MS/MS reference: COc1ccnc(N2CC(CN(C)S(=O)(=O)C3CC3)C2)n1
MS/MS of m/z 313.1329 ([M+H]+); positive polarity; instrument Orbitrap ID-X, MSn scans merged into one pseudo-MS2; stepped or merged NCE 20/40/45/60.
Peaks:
313.1332,85(C13H21N4O3S+) 165.0894,20(C8H11N3O+) 164.0817,100(C8H10N3O+) 150.0660,86(C7H8N3O+) 138.0659,18(C6H8N3O+) 109.0395,28(C5H5N2O+) 108.0442,15 95.0602,15(C5H7N2+)
